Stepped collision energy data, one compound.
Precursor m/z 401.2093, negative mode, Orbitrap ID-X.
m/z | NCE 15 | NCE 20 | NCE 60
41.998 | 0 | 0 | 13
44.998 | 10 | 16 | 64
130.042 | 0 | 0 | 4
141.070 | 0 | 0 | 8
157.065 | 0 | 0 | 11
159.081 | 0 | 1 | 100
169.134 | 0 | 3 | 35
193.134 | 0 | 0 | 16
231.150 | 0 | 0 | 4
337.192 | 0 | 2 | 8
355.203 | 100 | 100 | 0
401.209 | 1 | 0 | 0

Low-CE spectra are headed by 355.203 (C21H27N2O3-); high-CE spectra are headed by 159.081 (C11H11O-).
Which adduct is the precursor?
[M+HCOO]-
What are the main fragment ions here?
355.203 C21H27N2O3-, 193.134 C11H17N2O-, 169.134 C9H17N2O-, 159.081 C11H11O-, 157.065 C11H9O-, 41.998 CNO-
Elemental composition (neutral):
C21H28N2O3
In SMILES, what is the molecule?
C1CC(NC(=O)C2CC23CCOc2ccccc23)(C(N)=O)CCC1(C)C
